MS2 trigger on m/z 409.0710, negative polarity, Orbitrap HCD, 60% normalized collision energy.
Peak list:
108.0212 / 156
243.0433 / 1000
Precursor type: [M+HCOO]-. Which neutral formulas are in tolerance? C19H13ClN4O2 (+0.3 ppm), C10H15F3N2O9 (-0.5 ppm), C14H16ClF3N4S (-2.3 ppm); 76 CHNOPSFCl formulas within 5 ppm. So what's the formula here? C19H13ClN4O2. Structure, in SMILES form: O=C(O)c1cccc(Nc2c(-c3cccc(Cl)c3)nc3cnccn23)c1.
